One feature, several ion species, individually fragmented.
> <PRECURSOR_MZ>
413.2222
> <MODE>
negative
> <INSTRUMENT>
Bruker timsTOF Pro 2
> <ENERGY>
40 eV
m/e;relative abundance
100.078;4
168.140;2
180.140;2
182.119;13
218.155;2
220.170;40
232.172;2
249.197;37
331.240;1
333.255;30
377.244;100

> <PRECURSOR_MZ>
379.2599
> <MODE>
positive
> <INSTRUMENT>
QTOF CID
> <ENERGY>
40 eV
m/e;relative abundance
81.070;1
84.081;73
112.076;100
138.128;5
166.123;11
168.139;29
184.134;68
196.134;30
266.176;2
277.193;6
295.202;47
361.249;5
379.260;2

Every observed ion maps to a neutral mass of 378.2528 from 413.2222 as [M+Cl]-, 378.2526 from 379.2599 as [M+H]+.
1. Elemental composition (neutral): C21H34N2O4
2. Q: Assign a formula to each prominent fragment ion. from the [M+Cl]- precursor, 377.244 C21H33N2O4-; 333.255 C20H33N2O2-; 249.197 C15H25N2O-; 220.170 C14H22NO-; 182.119 C10H16NO2-
3. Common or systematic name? 1-[1-(2-methylbutanoyl)piperidine-3-carbonyl]-decahydroquinoline-4-carboxylic acid
4. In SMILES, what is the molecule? C1CCC2C(C(=O)O)CCN(C(=O)C3CCCN(C(=O)C(C)CC)C3)C2C1
